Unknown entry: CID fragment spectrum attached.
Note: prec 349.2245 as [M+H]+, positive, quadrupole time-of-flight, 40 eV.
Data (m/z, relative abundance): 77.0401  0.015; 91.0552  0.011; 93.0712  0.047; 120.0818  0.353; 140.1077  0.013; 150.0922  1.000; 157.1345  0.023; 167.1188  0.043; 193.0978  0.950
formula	C18H28N4O3
groups	amide, methoxy, urea, pyridine
smiles	C(=O)(CCNC(=O)NCc1ncc(C)c(OC)c1C)NC1CCCC1
name	N-cyclopentyl-3-({[(4-methoxy-3,5-dimethylpyridin-2-yl)methyl]carbamoyl}amino)propanamide
